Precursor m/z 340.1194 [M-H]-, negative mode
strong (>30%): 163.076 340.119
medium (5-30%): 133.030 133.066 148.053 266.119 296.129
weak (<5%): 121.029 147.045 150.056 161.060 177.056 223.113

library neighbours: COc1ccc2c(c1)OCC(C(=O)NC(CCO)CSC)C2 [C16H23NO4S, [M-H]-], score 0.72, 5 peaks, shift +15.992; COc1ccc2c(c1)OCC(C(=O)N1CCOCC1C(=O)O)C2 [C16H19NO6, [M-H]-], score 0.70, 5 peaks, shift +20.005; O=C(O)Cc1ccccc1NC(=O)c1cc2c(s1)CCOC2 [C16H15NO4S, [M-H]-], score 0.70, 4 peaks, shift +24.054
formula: C19H19NO5
smiles: COc1ccc2c(c1)OCC(C(=O)NCc1cccc(C(=O)O)c1)C2
name: 3-{[(7-methoxy-3,4-dihydro-2H-1-benzopyran-3-yl)formamido]methyl}benzoic acid
instrument: Bruker timsTOF Pro 2
collision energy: stepped 20/40/60 eV
ccs: 194.3
